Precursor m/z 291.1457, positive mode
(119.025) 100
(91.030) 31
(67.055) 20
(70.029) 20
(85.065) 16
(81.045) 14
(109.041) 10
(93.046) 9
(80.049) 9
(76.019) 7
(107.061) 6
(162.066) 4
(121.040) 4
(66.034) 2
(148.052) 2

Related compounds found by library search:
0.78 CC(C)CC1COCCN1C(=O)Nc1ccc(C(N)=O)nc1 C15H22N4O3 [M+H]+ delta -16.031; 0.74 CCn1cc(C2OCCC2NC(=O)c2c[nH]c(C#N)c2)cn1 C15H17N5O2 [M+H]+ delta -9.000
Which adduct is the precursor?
[M+H]+
Which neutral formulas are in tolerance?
C14H18N4O3 (+1.8 ppm), C8H20F2N4O5 (-6.0 ppm), C14H18F4N2 (-7.5 ppm); 18 CHNOPSFCl formulas within 10 ppm
What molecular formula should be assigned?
C14H18N4O3
Sum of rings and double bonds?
8
Assigned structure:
NC(=O)c1ccc(NC(=O)N2CCOCC3(CC3)C2)cn1
Instrument:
Bruker timsTOF Pro 2
Energy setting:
60 eV
Collision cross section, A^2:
171.7
